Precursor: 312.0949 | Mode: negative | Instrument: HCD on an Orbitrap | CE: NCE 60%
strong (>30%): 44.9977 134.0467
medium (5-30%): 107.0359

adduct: [M+HCOO]-
formula: C10H13N5O4
precursor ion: C11H14N5O6-
fragments: 134.0467 C5H4N5-
np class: Carbohydrates / Nucleosides / Purine nucleos(t)ides
smiles: Nc1ncnc2c1ncn2C1OC(CO)C(O)C1O
reported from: Crocus sativus, Ophiocordyceps sinensis, Panax ginseng and others
